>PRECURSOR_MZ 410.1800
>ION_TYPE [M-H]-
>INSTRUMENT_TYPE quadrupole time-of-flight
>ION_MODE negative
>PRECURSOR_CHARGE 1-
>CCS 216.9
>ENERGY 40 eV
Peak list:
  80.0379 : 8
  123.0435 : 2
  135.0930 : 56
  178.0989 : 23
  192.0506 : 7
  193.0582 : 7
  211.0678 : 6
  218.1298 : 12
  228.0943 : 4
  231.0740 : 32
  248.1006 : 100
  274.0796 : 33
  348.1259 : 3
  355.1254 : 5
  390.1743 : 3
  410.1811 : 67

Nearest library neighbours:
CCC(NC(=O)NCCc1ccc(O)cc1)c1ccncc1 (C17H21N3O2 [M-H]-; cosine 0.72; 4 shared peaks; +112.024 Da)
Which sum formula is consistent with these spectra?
C22H23F2N5O
Which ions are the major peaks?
274.0796 C14H10F2N3O-; 248.1006 C13H12F2N3-; 135.0930 C8H11N2-
What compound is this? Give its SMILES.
CC1CCCc2ncc(C(=O)NC3CCc4nc(-c5ccc(F)cc5F)cn4C3)n21
